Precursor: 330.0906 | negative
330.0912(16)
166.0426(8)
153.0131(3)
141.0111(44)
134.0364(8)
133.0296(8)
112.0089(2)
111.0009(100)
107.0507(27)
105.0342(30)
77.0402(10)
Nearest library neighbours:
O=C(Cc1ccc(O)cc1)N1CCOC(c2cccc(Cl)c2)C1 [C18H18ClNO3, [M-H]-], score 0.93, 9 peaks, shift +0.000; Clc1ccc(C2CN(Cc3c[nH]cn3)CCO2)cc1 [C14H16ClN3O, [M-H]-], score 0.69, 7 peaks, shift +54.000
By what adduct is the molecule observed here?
[M-H]-
Determine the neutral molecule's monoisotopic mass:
331.0975
Candidate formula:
C18H18ClNO3
Give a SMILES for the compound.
O=C(Cc1ccc(O)cc1)N1CCOC(c2ccc(Cl)cc2)C1
Which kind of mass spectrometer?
Bruker timsTOF Pro 2
Collision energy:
40 eV
Collision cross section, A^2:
177.4
